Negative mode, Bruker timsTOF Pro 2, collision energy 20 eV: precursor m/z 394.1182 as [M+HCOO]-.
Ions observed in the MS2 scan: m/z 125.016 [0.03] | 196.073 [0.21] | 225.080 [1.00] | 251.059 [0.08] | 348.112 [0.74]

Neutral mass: 349.1193
Identify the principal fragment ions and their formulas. 348.112 C17H19ClN3O3-, 251.059 C12H12ClN2O2-, 225.080 C11H14ClN2O-, 196.073 C8H10N3O3-, 125.016 C7H6Cl-
Which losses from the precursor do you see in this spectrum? CH2O2 (formic acid from the adduct) to 348.112
Provide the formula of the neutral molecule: C17H20ClN3O3
Ring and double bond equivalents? 9
Which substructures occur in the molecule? amide, urea, benzene ring, furan, aryl chloride
Deduced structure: CC(Cc1cccc(Cl)c1)NC(=O)CNC(=O)NCc1ccco1
